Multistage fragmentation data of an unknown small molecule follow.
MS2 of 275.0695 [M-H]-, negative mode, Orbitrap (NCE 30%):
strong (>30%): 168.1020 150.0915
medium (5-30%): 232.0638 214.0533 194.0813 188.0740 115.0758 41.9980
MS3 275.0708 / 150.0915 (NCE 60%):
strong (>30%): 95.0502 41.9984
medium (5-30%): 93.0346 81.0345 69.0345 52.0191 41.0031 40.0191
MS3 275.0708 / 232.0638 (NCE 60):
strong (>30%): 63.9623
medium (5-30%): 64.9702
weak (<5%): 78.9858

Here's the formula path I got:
C10H15N2O5S-, minus CH3NO4S gives C9H12NO-
C10H15N2O5S-, minus CHNO gives C9H14NO4S-
1. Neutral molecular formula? C10H16N2O5S
2. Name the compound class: Organoheterocyclic compounds / Biotin and derivatives
3. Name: Biotin sulfone
4. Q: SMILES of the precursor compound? C(CCC1C2NC(=O)NC2CS1(=O)=O)CC(=O)O
